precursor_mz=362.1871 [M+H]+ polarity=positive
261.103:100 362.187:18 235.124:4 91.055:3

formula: C22H23N3O2
fragments: 261.103 C17H13N2O+, 235.124 C16H15N2+
diagnostic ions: 91.055 = benzyl/tropylium
groups: amide, benzene ring, pyrazole
smiles: O=C(NCC1CCCO1)c1cn(Cc2ccccc2)nc1-c1ccccc1
instrument: Bruker timsTOF Pro 2
collision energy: 20 eV
ccs: 192.8
